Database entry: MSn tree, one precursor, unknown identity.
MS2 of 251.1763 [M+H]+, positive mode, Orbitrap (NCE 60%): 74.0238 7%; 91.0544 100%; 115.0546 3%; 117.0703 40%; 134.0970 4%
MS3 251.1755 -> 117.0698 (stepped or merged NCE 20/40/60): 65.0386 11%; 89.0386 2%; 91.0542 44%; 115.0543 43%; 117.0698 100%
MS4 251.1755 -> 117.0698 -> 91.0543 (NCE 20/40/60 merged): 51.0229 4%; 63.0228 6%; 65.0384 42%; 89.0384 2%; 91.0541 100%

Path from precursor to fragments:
C14H23N2O2+ -(C5H14N2O2)-> C9H9+ -(C2H2)-> C7H7+
1. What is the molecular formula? C14H22N2O2
2. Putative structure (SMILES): CC(C)(C)OC(=O)NCC(N)Cc1ccccc1
